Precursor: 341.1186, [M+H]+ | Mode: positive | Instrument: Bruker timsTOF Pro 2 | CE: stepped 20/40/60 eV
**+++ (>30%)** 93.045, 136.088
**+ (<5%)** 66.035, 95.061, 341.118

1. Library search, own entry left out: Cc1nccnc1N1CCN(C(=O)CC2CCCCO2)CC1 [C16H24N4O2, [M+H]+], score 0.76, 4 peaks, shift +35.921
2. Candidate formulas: C16H16N6OS (+2.0 ppm), C15H17F5O3 (+4.5 ppm), C17H17N4O2P (+7.1 ppm), C8H15ClF2N10O (+7.7 ppm), C18H25ClS2 (+7.9 ppm); 82 CHNOPSFCl formulas within 10 ppm
3. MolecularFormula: C16H16N6OS
4. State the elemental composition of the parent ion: C16H17N6OS+
5. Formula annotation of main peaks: 136.088 C7H10N3+, 93.045 C5H5N2+
6. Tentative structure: CN(Cc1cnccn1)Cc1nnc(C(=O)Nc2ccccc2)s1
7. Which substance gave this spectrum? 5-({methyl[(pyrazin-2-yl)methyl]amino}methyl)-N-phenyl-1,3,4-thiadiazole-2-carboxamide
